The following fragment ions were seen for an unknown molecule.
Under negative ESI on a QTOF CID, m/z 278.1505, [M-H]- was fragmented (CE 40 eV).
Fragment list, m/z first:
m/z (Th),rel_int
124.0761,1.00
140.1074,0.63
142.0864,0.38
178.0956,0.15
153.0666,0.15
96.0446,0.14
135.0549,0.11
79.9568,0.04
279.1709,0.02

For [M-H]- the neutral molecule weighs 278.1505 + 1.0073 = 279.1578.
Searched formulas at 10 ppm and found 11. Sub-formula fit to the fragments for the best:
C9H22ClN7O +1.2 ppm, 88%
C14H21N3O3 -1.8 ppm, 97%
C8H22N7O2P +1.9 ppm, 97%
C10H17N9O +7.8 ppm, 92%
Result: C14H21N3O3 (-1.8 ppm, RDBE 6). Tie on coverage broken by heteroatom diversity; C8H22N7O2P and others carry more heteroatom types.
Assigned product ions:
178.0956 C9H12N3O-, loss of C5H8O2
142.0864 C7H12NO2-, loss of C7H8N2O
140.1074 C8H14NO-, loss of C6H6N2O2
135.0549 C7H7N2O-, loss of C7H13NO2
124.0761 C7H10NO-, loss of C7H10N2O2
96.0446 C5H6NO-, loss of C9H14N2O2
Portions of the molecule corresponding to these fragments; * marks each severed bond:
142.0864 *NC1CCC(C(=O)O)CC1
140.1074 *CC(=O)NC1CCC(*)CC1
135.0549 *C(=O)CCc1cnn(C)c1
On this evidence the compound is 4-[3-(1-methyl-1H-pyrazol-4-yl)propanamido]cyclohexane-1-carboxylic acid (C14H21N3O3), SMILES Cn1cc(CCC(=O)NC2CCC(C(=O)O)CC2)cn1.
